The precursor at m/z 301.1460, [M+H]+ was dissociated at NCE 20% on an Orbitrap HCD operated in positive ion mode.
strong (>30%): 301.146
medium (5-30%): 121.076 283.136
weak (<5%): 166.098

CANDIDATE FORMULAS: C10H25ClN4O2S (+0.2 ppm), C16H17FN4O (+0.3 ppm), C16H25FS2 (+1.8 ppm), C11H17F5N4 (+4.6 ppm), C15H21FO5 (+4.7 ppm); 15 CHNOPSFCl formulas within 5 ppm
FORMULA: C16H17FN4O
PRECURSOR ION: C16H18FN4O+
NAME: N-(3-fluoro-4-methylphenyl)-6-(pyrrolidin-1-yl)pyrimidine-4-carboxamide
SMILES: c1(C(=O)Nc2ccc(C)c(F)c2)cc(N2CCCC2)ncn1
